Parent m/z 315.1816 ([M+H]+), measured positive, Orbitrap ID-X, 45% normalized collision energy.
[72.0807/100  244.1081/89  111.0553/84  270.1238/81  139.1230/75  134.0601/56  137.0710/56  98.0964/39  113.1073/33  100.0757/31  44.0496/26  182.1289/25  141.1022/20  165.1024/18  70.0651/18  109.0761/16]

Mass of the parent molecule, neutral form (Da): 314.1743
Which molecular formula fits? C17H22N4O2
Assign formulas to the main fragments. 270.1238 C15H16N3O2+; 244.1081 C13H14N3O2+; 113.1073 C6H13N2+; 98.0964 C6H12N+; 72.0807 C4H10N+
Give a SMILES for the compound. CCN1CCN(c2cc(=O)n(-c3cccc(C)c3)c(=O)[nH]2)CC1
